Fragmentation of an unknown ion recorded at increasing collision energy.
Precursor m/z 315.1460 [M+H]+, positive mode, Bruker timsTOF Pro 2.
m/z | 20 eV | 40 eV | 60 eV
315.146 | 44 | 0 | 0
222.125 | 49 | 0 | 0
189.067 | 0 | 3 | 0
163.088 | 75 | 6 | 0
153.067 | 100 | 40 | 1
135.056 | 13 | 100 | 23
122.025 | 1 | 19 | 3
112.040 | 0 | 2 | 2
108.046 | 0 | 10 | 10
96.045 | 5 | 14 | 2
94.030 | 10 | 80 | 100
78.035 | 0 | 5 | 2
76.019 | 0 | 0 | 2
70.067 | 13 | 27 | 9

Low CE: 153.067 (C7H9N2O2+) most intense. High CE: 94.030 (C5H4NO+) most intense.
- Fragmentation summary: 222.125 C11H16N3O2+; 163.088 C9H11N2O+; 153.067 C7H9N2O2+; 135.056 C7H7N2O+; 122.025 C6H4NO2+; 108.046 C6H6NO+; 96.045 C5H6NO+; 94.030 C5H4NO+
- Predicted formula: C16H18N4O3
- SMILES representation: CNC(=O)c1cc(OC2CCN(C(=O)c3ccc[nH]3)C2)ccn1
